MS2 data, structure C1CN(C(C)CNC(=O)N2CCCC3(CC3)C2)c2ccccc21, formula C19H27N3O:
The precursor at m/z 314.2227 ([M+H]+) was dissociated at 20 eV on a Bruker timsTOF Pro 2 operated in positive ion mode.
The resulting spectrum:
dominant: 112.1125 [C7H14N+], 195.1498 [C11H19N2O+], 203.1184 [C12H15N2O+], 314.2234 [C19H28N3O+]
